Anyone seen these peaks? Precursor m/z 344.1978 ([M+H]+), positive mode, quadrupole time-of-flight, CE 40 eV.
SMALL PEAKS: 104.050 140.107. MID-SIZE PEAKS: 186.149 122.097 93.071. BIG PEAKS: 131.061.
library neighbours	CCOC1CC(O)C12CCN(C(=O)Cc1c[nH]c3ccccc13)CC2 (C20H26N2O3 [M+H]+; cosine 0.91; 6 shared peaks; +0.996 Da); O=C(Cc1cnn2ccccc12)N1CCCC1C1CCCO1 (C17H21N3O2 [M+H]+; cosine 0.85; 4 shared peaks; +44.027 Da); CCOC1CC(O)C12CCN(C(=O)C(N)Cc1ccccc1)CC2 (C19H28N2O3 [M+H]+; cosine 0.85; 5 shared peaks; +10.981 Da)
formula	C19H25N3O3
precursor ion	C19H26N3O3+
fragments	186.149 C10H20NO2+, 131.061 C8H7N2+, 122.097 C8H12N+, 104.050 C7H6N+, 93.071 C7H9+
rdbe	9
groups	amide; alcohol; aniline nitrogen; nitrile; benzene ring; piperidine
smiles	CCOC1CC(O)C12CCN(C(=O)CNc1ccc(C#N)cc1)CC2
